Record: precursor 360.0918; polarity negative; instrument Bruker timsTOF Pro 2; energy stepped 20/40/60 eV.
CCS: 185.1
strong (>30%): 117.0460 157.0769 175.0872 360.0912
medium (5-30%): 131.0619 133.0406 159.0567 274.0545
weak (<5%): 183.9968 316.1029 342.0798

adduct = [M-H]-
formula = C18H17ClFN3O2
smiles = CC1(C)C(=O)Nc2ccccc2N1C(=O)CNc1ccc(F)c(Cl)c1
